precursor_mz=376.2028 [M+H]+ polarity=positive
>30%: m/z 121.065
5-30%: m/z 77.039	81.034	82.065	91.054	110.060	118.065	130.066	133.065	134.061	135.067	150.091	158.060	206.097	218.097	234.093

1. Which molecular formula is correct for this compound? C23H25N3O2
2. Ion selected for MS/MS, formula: C23H26N3O2+
3. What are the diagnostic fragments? 91.054 = benzyl/tropylium, 77.039 = phenyl
4. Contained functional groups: amide, methoxy, secondary amine, benzene ring, indole, pyrrolidine
5. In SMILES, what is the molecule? COc1ccc(C(CNC(=O)C23CC(CN2)C3)c2c[nH]c3ccccc23)cc1
6. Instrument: Bruker timsTOF Pro 2
7. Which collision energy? 60 eV
8. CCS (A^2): 190.3
